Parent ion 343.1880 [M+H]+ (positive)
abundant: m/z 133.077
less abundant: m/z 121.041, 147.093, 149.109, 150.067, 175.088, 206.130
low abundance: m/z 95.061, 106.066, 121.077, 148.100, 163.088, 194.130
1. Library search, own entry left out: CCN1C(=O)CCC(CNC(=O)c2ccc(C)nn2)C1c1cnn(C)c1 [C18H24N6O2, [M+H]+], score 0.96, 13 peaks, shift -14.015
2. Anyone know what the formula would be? C17H22N6O2
3. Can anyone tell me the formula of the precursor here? C17H23N6O2+
4. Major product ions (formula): 206.130 C11H16N3O+; 175.088 C10H11N2O+; 150.067 C7H8N3O+; 149.109 C9H13N2+; 147.093 C9H11N2+; 133.077 C8H9N2+; 121.077 C7H9N2+; 121.041 C6H5N2O+
5. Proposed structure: Cc1ccc(C(=O)NCC2CCC(=O)N(C)C2c2cnn(C)c2)nn1
6. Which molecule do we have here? 6-methyl-N-{[(2S,3R)-1-methyl-2-(1-methyl-1H-pyrazol-4-yl)-6-oxopiperidin-3-yl]methyl}pyridazine-3-carboxamide
7. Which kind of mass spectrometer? Bruker timsTOF Pro 2
8. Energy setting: 40 eV
9. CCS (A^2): 181.9
